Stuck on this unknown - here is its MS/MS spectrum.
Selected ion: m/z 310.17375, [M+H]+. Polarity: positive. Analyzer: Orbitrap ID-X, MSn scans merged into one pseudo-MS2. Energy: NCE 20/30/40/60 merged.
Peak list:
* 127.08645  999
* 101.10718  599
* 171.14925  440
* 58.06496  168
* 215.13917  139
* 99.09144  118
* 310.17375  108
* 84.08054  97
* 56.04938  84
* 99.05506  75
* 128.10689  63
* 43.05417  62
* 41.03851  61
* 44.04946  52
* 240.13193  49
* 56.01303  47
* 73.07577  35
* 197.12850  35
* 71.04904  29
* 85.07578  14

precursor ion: C13H23F3N3O2+
formula: C13H22F3N3O2
rdbe: 3
name: 4-(2-methylpropanoyl)-N-(1,1,1-trifluoropropan-2-yl)-1,4-diazepane-1-carboxamide
smiles: CC(C)C(=O)N1CCCN(C(=O)NC(C)C(F)(F)F)CC1
